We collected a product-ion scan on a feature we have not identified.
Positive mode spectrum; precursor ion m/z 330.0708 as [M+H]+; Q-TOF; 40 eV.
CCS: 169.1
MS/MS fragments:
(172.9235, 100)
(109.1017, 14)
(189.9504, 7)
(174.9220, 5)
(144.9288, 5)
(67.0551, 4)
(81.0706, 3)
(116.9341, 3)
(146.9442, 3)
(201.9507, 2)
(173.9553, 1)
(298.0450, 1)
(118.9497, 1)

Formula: C14H20BrNO3
Smiles: c1(C(=O)NCC2(CCOC)CCCC2)coc(Br)c1
Name: 5-bromo-N-{[1-(2-methoxyethyl)cyclopentyl]methyl}furan-3-carboxamide
